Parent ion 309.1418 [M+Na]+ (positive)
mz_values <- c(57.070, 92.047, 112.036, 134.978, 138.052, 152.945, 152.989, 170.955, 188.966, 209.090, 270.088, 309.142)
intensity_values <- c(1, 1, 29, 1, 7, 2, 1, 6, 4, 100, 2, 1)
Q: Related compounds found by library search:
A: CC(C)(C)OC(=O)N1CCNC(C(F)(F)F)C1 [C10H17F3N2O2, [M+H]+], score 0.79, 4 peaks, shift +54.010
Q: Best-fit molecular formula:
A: C13H22N2O5
Q: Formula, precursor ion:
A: C13H22N2NaO5+
Q: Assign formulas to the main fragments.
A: 209.090 C8H14N2NaO3+; 138.052 C5H9NNaO2+; 112.036 C3H7NNaO2+
Q: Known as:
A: Boc-ala-pro-oh
Q: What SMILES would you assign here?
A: CC(NC(=O)OC(C)(C)C)C(=O)N1CCCC1C(=O)O
Q: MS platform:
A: Orbitrap ID-X
Q: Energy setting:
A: 30% (normalized)
